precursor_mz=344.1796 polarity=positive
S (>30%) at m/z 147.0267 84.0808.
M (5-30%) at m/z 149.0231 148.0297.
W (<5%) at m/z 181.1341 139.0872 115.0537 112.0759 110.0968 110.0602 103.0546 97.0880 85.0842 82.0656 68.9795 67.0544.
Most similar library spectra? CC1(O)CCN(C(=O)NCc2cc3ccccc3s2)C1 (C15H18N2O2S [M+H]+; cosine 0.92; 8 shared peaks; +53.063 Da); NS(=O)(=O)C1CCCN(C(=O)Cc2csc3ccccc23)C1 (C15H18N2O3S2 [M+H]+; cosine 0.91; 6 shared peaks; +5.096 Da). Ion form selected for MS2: [M+H]+. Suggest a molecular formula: C19H25N3OS. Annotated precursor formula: C19H26N3OS+. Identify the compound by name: N-[(1-benzothiophen-3-yl)methyl]-3-(pyrrolidin-1-yl)piperidine-1-carboxamide. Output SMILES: O=C(NCc1csc2ccccc12)N1CCCC(N2CCCC2)C1. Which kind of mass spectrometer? Bruker timsTOF Pro 2. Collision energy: 60 eV. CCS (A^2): 174.1.
